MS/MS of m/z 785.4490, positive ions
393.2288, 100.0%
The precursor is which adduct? [2M+H]+. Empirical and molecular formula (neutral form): C23H28N4O2. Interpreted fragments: 393.2288 C23H29N4O2+. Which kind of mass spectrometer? Bruker timsTOF Pro 2. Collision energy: 20 eV. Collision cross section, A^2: 278.0.
